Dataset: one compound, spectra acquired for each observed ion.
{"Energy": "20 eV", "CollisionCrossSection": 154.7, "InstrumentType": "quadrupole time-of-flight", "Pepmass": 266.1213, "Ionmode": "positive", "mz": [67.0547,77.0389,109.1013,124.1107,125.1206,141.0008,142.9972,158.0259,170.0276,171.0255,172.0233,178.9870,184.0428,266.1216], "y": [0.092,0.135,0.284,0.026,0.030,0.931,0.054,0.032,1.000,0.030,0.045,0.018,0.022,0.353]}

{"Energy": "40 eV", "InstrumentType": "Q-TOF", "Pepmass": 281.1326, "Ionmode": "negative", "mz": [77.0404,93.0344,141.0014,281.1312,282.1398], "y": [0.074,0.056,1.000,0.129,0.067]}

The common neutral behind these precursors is 282.1406 from 266.1213 as [M+H-NH3]+, 282.1399 from 281.1326 as [M-H]-.
- Assigned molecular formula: C14H22N2O2S
- Assign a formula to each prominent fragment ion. from the [M+H-NH3]+ precursor, 170.0276 C7H8NO2S+, 141.0008 C6H5O2S+, 109.1013 C8H13+, 77.0389 C6H5+, 67.0547 C5H7+
- SMILES: NC1(CNS(=O)(=O)c2ccccc2)CCCCCC1
